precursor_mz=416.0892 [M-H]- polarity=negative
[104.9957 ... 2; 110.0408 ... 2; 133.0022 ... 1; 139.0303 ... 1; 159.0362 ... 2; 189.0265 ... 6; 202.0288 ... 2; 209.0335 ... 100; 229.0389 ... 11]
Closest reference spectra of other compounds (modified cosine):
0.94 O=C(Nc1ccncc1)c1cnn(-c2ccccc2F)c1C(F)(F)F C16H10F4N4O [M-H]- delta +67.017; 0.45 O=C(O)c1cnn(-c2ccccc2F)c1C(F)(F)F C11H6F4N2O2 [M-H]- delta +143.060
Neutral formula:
C18H11F4N7O
Q: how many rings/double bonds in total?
15
Enter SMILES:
O=C(Nc1ccc(-n2nccn2)nc1)c1cnn(-c2ccccc2F)c1C(F)(F)F
Instrument:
Bruker timsTOF Pro 2
Energy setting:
40 eV
Collision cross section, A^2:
195.4
